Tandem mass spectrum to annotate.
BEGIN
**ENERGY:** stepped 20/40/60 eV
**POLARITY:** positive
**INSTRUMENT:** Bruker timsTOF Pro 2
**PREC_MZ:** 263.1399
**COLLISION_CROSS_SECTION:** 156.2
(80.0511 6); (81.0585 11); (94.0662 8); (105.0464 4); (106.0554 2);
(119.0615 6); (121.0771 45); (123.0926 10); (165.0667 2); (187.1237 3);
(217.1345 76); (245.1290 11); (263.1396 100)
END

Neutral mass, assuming [M+H]+: 263.1399 - 1.0073 = 262.1326 Da.
Candidates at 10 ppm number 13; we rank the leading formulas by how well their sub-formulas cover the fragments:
C14H18N2O3 +3.4 ppm, 99%
C7H15FN8O2 +9.2 ppm, 97%
C8H19N6O2P +7.3 ppm, 95%
C12H15FN6 -6.1 ppm, 92%
Rather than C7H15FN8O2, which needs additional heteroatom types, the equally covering C14H18N2O3 is selected (+3.4 ppm, RDBE 7).
Main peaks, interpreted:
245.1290 C14H17N2O2+, loss of water (H2O)
217.1345 C13H17N2O+, loss of formic acid (or H2O + CO) (CH2O2)
123.0926 C7H11N2+, loss of C7H8O3
121.0771 C7H9N2+, loss of C7H10O3
119.0615 C7H7N2+, loss of C7H12O3
105.0464 C6H5N2+, loss of C8H14O3
94.0662 C6H8N+, loss of C8H11NO3
81.0585 C5H7N+, loss of C9H12NO3
80.0511 C5H6N+, loss of C9H13NO3
Result: 6-{2-oxa-7-azaspiro[4.5]decan-7-yl}pyridine-2-carboxylic acid | C14H18N2O3 | O=C(O)c1cccc(N2CCCC3(CCOC3)C2)n1
